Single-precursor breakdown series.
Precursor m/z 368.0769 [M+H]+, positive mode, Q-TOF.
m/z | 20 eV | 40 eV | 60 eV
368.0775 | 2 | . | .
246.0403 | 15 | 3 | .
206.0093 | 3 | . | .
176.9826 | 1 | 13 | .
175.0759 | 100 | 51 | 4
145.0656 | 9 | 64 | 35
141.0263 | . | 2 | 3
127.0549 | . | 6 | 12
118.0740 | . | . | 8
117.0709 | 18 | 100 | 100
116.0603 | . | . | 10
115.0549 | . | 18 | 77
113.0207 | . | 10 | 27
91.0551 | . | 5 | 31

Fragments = 246.0403 C10H10F2NO2S+; 176.9826 C6H3F2O2S+; 175.0759 C11H11O2+; 113.0207 C6H3F2+
Formula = C17H15F2NO4S
Smiles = O=S(=O)(c1cc(F)cc(F)c1)N1CCCC1c1ccc2c(c1)OCO2
Name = 2-(1,3-dioxaindan-5-yl)-1-(3,5-difluorobenzenesulfonyl)pyrrolidine
